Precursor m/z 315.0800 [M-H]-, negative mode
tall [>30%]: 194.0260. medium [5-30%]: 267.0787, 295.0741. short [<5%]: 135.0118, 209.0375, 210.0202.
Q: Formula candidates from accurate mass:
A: C13H14F2N2O5 (+0.6 ppm), C16H19ClF2S (+2.8 ppm), C8H15ClF2N6O3 (+3.3 ppm), C13H26Cl2S2 (+6.3 ppm); 67 CHNOPSFCl formulas within 10 ppm
Q: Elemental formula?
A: C13H14F2N2O5
Q: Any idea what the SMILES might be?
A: c1(F)cc(F)c(C(=O)OC)cc1NC(=O)C(=O)NCCCO
Q: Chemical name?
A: methyl 2,4-difluoro-5-{[(3-hydroxypropyl)carbamoyl]formamido}benzoate
Q: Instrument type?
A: Bruker timsTOF Pro 2
Q: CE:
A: 20 eV
Q: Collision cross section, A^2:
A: 174.4
